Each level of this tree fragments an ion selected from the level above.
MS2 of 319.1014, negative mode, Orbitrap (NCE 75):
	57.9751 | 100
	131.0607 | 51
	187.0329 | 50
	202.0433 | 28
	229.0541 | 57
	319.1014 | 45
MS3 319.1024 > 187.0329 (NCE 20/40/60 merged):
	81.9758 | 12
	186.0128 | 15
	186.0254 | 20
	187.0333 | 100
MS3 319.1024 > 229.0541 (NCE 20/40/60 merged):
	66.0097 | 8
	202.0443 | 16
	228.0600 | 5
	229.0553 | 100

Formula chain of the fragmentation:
C18H15N4S- -(C7H6)-> C11H9N4S-
Adduct: [M-H]-
Give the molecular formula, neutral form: C18H16N4S
Can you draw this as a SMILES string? Cc1cccc(Nc2ncnc3c2sc2c(C)cc(C)nc23)c1
